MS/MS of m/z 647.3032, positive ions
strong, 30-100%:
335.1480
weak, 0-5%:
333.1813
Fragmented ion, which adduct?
[2M+Na]+
Give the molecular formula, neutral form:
C17H20N4O2
Which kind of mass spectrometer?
Bruker timsTOF Pro 2
Energy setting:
stepped 20/40/60 eV
Collision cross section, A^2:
290.7
